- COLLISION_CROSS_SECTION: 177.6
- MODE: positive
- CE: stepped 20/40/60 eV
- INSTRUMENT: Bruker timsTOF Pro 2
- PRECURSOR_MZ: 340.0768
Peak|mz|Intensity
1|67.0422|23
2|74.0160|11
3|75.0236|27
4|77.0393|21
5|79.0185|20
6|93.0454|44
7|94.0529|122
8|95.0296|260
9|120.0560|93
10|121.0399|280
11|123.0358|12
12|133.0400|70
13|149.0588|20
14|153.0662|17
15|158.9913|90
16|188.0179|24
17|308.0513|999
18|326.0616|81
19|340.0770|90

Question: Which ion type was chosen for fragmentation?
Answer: [M+H]+
Question: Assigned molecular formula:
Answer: C14H14FN3O4S
Question: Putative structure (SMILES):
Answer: COC(=O)c1cc(C2CN(S(=O)(=O)c3cccc(F)c3)C2)n[nH]1
Question: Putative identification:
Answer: methyl 3-[1-(3-fluorobenzenesulfonyl)azetidin-3-yl]-1H-pyrazole-5-carboxylate
